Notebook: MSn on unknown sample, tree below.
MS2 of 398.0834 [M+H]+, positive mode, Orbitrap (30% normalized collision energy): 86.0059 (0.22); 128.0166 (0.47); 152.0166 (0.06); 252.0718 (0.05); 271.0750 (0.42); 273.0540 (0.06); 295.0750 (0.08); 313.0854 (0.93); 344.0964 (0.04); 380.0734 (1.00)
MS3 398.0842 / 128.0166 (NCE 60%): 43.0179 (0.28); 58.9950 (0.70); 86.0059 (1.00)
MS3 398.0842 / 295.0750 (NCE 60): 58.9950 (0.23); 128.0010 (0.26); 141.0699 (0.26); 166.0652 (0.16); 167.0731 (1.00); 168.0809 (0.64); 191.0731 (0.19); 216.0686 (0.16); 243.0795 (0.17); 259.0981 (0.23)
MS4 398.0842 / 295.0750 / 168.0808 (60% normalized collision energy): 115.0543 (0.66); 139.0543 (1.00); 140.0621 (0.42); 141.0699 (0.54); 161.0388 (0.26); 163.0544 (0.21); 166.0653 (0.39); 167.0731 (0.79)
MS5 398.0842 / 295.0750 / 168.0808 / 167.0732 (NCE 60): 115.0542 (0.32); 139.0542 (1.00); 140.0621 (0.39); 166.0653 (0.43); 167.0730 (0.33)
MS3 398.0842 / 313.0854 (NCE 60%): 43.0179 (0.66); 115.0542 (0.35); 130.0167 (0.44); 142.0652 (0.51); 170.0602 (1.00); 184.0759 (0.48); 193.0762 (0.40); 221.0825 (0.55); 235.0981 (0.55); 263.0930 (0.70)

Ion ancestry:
C19H17ClN5OS+, minus C14H11ClN4 gives C5H6NOS+
C19H17ClN5OS+, minus C3H5NOS gives C16H12ClN4+, minus C4H2ClN3 gives C12H10N+, minus H gives C12H9N+
C19H17ClN5OS+, minus C3H3NS gives C16H14ClN4O+
FORMULA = C19H16ClN5OS
CLASS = Organonitrogen compounds / Amines
SMILES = CC(O)(C#Cc1ccc2c(c1)N(c1nc(N)ncc1Cl)CC2)c1nccs1
